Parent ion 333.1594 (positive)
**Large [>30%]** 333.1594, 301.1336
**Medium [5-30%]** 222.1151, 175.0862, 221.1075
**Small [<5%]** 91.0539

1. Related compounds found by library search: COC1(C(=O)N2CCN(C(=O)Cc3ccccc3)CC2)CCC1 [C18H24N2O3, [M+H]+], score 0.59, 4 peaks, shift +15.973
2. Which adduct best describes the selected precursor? [M+H]+
3. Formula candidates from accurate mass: C21H20N2O2 (-1.1 ppm), C16H21ClN6 (+1.5 ppm), C11H26FN2O6P (+2.6 ppm), C14H20N8S (-3.1 ppm); 25 CHNOPSFCl formulas within 5 ppm
4. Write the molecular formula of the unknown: C21H20N2O2
5. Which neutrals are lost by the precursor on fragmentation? CH4O (methanol) to 301.1336
6. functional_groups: methoxy; benzene ring; imidazole
7. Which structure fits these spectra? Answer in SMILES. COCc1nc2ccccc2n1CCOc1cccc2ccccc12
8. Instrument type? Orbitrap ID-X
9. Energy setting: NCE 20%
